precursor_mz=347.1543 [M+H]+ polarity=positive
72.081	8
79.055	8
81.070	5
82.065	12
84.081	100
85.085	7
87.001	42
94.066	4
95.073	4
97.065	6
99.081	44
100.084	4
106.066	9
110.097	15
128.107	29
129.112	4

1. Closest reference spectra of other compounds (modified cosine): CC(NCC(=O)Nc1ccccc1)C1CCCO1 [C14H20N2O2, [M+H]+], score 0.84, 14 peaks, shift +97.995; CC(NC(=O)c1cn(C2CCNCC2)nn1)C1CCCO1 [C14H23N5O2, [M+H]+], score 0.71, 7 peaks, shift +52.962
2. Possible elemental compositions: C12H25F3N4S2 (-0.7 ppm), C17H22N4O2S (+2.0 ppm), C15H24FN2O4P (+3.6 ppm), C20H24FO2P (-8.0 ppm), C14H24Cl2N6 (+8.9 ppm); 69 CHNOPSFCl formulas within 10 ppm
3. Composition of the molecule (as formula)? C17H22N4O2S
4. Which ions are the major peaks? 99.081 C6H11O+, 87.001 C2H3N2S+, 84.081 C5H10N+
5. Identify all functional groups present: amide, secondary amine, benzene ring
6. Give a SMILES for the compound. Cc1ccc(NC(=O)c2nnc(CNC(C)C3CCCO3)s2)cc1
7. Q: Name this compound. N-(4-methylphenyl)-5-({[1-(oxolan-2-yl)ethyl]amino}methyl)-1,3,4-thiadiazole-2-carboxamide
8. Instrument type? Bruker timsTOF Pro 2
9. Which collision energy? 60 eV
10. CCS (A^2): 194.4
